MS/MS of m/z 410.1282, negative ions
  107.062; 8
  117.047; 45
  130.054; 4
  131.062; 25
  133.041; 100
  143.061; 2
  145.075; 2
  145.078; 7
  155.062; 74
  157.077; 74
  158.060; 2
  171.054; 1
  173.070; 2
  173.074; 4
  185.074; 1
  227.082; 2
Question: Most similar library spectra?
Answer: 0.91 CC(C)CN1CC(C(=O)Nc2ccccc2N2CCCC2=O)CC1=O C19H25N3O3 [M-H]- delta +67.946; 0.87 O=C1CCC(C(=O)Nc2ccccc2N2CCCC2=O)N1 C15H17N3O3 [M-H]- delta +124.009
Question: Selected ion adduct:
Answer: [M-H]-
Question: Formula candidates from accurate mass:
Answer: C16H25F3N3O2PS (-0.6 ppm), C22H22ClN3O3 (+1.2 ppm), C10H24F2N5O8P (+5.9 ppm), C18H17F4N5O2 (+8.9 ppm); 165 CHNOPSFCl formulas within 10 ppm
Question: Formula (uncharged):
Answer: C22H22ClN3O3
Question: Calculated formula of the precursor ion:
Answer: C22H21ClN3O3-
Question: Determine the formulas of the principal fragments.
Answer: 157.077 C10H9N2-, 155.062 C10H7N2-, 145.078 C9H9N2-, 133.041 C7H5N2O-, 131.062 C8H7N2-, 130.054 C8H6N2-, 117.047 C7H5N2-, 107.062 C6H7N2-
Question: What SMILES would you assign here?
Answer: O=C(Nc1ccccc1N1CCCC1=O)C1CC(=O)N(Cc2ccccc2Cl)C1
Question: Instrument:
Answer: Bruker timsTOF Pro 2
Question: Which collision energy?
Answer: 60 eV
Question: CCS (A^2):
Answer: 193.4
